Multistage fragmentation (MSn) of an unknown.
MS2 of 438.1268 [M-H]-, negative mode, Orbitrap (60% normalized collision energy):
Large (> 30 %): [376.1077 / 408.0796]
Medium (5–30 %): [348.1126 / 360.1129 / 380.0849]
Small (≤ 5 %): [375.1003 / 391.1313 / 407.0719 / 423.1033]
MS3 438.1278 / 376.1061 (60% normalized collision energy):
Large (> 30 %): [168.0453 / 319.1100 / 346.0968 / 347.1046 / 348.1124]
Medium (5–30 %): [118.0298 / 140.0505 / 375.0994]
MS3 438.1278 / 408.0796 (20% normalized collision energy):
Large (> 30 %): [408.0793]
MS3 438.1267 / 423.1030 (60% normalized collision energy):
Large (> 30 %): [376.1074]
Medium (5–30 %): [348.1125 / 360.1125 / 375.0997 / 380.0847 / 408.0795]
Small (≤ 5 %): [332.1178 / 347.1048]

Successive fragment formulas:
C26H20N3O2S-, minus CH4NO2 gives C25H16N2S-
C26H20N3O2S-, minus C2H6 gives C24H14N3O2S-
C26H20N3O2S-, minus CH3 gives C25H17N3O2S-
Q: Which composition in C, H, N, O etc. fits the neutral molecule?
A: C26H21N3O2S
Q: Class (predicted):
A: Imidazoles
Q: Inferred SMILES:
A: COc1ccc2cc(-c3nc(-c4ccc([S+](C)[O-])cc4)[nH]c3-c3ccncc3)ccc2c1
